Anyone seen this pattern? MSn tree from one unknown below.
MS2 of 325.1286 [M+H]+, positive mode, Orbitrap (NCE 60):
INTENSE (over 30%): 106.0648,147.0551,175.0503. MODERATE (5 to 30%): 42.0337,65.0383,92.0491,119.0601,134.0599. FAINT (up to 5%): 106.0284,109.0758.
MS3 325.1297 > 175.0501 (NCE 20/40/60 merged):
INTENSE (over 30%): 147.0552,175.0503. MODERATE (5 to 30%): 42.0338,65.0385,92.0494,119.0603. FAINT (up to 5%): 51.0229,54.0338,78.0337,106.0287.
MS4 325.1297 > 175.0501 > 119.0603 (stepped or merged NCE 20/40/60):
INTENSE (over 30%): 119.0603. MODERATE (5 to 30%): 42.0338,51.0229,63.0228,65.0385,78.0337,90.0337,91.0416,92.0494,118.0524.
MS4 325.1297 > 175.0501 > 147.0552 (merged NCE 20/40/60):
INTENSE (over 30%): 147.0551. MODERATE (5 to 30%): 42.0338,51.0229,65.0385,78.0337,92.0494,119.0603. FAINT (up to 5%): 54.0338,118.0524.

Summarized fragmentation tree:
C17H17N4O3+ -(C8H10N2O)-> C9H7N2O2+ -(C2O2)-> C7H7N2+
C17H17N4O3+ -(C8H10N2O)-> C9H7N2O2+ -(CO)-> C8H7N2O+
Formula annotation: C17H16N4O3
Deduced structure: Cn1cc(C(=O)NCc2ccc(C(N)=O)cc2)c(-c2ccoc2)n1
